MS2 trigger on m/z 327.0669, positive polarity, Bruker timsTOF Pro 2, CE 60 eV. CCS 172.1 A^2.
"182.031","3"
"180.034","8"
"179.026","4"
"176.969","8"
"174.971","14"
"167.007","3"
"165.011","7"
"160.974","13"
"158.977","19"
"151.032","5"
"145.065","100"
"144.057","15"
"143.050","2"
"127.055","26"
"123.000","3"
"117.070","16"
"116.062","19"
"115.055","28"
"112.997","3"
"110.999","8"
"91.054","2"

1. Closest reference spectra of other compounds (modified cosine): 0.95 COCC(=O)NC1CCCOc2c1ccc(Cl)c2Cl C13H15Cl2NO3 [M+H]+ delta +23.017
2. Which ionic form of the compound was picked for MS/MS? [M+H]+
3. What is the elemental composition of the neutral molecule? C15H16Cl2N2O2
4. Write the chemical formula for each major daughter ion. 174.971 C7H5Cl2O+; 165.011 C9H6ClO+; 158.977 C7H5Cl2+; 145.065 C10H9O+; 110.999 C6H4Cl+
5. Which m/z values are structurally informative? 91.054 = benzyl/tropylium
6. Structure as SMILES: C#CCCNC(=O)NC1CCCOc2c1ccc(Cl)c2Cl
